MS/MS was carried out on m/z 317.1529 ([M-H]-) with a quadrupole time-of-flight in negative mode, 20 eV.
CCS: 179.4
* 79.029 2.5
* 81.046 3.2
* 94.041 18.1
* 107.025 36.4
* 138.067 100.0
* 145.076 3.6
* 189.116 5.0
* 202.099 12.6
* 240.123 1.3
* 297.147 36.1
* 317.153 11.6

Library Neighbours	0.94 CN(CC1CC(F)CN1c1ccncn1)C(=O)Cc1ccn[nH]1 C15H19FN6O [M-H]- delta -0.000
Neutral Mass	318.1604
Candidate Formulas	C15H19FN6O (-0.8 ppm), C20H21F3 (+2.0 ppm), C14H23F5O2 (-5.2 ppm); 34 CHNOPSFCl formulas within 10 ppm
Formula	C15H19FN6O
Precursor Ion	C15H18FN6O-
Fragments	297.147 C15H17N6O-; 202.099 C11H12N3O-; 138.067 C6H8N3O-; 107.025 C5H3N2O-; 94.041 C4H4N3-
Rdbe	9
Smiles	CN(CC1CC(F)CN1c1cccnn1)C(=O)Cc1ccn[nH]1
